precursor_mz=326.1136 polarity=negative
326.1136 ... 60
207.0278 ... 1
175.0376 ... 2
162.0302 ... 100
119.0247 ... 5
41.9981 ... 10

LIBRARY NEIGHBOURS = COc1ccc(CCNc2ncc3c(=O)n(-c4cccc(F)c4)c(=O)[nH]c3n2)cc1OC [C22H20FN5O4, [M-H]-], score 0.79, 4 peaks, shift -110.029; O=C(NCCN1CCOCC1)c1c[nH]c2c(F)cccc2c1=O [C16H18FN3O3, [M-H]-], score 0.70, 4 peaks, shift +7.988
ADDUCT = [M-H]-
FORMULA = C17H17N3O4
FRAGMENTS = 162.0302 C7H4N3O2-; 41.9981 CNO-
DIAGNOSTIC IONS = 41.9981 = cyanate
GROUPS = methoxy; benzene ring; pyridine; pyrimidine
SMILES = COc1ccc(CCn2c(=O)[nH]c3cccnc3c2=O)cc1OC
INSTRUMENT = Orbitrap ID-X
COLLISION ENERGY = NCE 20/45/60 merged
